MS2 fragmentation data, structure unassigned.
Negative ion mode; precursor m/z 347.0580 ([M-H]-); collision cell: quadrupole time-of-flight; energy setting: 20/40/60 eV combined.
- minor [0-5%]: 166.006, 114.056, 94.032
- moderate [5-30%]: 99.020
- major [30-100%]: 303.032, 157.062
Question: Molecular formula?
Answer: C14H18Cl2N2O4
Question: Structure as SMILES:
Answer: C(C)(CO)NC(=O)C(NC(=O)c1cc(Cl)ccc1Cl)C(C)O
